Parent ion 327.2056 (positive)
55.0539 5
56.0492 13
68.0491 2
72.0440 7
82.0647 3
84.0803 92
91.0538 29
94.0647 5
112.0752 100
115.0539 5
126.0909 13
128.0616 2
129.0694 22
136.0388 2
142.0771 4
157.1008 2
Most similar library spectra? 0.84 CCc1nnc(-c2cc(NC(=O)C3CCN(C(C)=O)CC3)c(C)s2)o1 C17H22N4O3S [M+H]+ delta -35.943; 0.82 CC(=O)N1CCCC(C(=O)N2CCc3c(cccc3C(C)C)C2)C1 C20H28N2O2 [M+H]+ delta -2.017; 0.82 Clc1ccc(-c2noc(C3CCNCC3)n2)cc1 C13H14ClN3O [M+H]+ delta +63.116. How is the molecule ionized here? [M+H]+. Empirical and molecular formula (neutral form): C20H26N2O2. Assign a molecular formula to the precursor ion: C20H27N2O2+. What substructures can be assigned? amide; benzene ring; piperidine. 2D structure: CC(=O)N1CCC(C(=O)N2CC3(CC(c4ccccc4)C3)C2)CC1. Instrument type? Orbitrap ID-X. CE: 60% (normalized).
